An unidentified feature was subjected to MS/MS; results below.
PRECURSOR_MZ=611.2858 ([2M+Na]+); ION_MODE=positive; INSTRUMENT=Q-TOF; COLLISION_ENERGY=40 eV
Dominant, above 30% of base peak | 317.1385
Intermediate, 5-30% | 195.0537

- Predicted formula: C17H18N4O
- Candidate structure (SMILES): Cc1c(C(C)NC(=O)c2ccc3ccccc3n2)cnn1C
